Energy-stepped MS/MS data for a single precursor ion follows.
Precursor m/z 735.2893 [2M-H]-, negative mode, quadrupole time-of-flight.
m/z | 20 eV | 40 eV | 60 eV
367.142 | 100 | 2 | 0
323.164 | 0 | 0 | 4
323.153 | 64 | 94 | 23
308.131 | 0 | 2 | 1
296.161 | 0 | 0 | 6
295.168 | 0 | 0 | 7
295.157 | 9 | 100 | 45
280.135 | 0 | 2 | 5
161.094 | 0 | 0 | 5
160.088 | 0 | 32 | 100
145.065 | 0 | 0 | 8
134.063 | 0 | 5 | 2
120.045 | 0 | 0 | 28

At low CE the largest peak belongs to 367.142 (C19H19N4O4-); by high CE, 160.088 (C9H10N3-) is largest.
Neutral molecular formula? C19H20N4O4
Putative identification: 2-(4-methoxyphenyl)-2-({1,3,6-trimethyl-1H-pyrazolo[3,4-b]pyridin-4-yl}formamido)acetic acid
What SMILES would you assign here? Cn1nc(C)c2c(C(=O)NC(C(=O)O)c3ccc(OC)cc3)cc(C)nc21
